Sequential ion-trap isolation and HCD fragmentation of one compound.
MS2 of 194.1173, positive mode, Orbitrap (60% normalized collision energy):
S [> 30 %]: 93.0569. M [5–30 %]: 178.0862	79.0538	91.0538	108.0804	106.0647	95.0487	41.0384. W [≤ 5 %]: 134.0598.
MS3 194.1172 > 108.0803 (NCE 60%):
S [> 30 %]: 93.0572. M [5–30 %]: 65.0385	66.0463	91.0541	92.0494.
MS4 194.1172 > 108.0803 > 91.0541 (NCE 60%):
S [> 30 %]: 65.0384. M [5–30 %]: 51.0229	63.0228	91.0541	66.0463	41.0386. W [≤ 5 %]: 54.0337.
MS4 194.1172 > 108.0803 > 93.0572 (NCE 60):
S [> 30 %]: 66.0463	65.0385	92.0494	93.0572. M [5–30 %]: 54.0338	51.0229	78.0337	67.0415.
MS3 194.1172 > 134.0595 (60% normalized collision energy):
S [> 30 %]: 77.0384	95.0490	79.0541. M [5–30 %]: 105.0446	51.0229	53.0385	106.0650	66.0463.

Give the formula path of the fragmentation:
C11H16NO2+ -(C4H6O2)-> C7H10N+ -(H3N)-> C7H7+
C11H16NO2+ -(C4H6O2)-> C7H10N+ -(CH3)-> C6H7N+
C11H16NO2+ -(C3H8O)-> C8H8NO+
Question: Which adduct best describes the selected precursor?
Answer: [M+H]+
Question: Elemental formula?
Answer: C11H15NO2
Question: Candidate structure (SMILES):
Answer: Cc1c(NC(C)C)cccc1C(=O)O
